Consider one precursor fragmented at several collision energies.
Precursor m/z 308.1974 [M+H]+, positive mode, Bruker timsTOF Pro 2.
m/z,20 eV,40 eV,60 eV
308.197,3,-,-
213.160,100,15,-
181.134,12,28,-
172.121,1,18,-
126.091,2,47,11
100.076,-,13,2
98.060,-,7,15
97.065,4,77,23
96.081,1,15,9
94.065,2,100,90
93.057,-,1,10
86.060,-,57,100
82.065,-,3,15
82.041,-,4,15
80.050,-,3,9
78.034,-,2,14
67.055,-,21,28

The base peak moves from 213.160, C11H21N2O2+, at the lowest energy to 86.060, C4H8NO+, at the highest.
Fragments: 213.160 C11H21N2O2+, 181.134 C10H17N2O+, 172.121 C8H16N2O2+, 126.091 C7H12NO+, 100.076 C5H10NO+, 98.060 C5H8NO+, 97.065 C6H9O+, 96.081 C6H10N+
Formula: C16H25N3O3
Smiles: CCCNC(=O)CN1CC(OC)CC1COc1cccnc1
